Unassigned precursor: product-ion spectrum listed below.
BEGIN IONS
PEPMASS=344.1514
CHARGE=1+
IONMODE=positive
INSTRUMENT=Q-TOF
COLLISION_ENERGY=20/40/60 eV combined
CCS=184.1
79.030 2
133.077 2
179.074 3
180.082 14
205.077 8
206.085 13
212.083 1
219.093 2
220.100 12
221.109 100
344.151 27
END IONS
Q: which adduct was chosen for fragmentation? [M+H]+
Neutral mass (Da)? 343.1433
Identify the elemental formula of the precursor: C20H18N5O+
What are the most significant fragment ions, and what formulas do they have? 221.109 C15H13N2+, 220.100 C15H12N2+, 206.085 C14H10N2+
Precursor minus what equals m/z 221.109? C5H5N3O
Formula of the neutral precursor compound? C20H17N5O
Which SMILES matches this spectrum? Cn1c(C(NC(=O)c2cnccn2)c2ccccc2)nc2ccccc21
